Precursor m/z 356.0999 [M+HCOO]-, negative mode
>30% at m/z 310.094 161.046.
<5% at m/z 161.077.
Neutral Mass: 311.1018
Candidate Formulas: C15H13N5O3 (-0.5 ppm), C8H18F4N3O3P (-1.6 ppm), C8H19ClN7O2P (-3.0 ppm); 21 CHNOPSFCl formulas within 5 ppm
Formula: C15H13N5O3
Fragments: 310.094 C15H12N5O3-
Groups: methoxy, urea, benzene ring
Smiles: COc1ccc(NC(=O)Nc2ccc3[nH]nnc(=O)c3c2)cc1
Instrument: Orbitrap ID-X
Collision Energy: 15% (normalized)
